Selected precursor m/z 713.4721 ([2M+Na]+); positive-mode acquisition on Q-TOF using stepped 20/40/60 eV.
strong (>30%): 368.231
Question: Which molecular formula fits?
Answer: C20H31N3O2
Question: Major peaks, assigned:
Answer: 368.231 C20H31N3NaO2+
